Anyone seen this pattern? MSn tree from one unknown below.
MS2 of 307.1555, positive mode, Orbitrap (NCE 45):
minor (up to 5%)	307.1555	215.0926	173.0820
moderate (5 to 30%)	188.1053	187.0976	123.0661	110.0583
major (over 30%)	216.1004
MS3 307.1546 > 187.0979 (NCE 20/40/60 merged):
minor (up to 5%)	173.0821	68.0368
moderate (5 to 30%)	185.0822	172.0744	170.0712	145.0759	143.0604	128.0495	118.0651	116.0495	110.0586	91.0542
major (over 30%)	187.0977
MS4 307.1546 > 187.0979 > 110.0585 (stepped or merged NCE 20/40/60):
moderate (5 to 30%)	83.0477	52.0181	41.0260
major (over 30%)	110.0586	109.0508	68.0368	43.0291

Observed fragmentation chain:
C18H19N4O+ -(C8H8O)-> C10H11N4+ -(C6H5)-> C4H6N4+
Adduct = [M+H]+
Formula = C18H18N4O
Name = 5-[(4-Benzyloxy)benzyl]-2,4-diaminopyrimidine
Smiles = Nc1ncc(Cc2ccc(OCc3ccccc3)cc2)c(N)n1
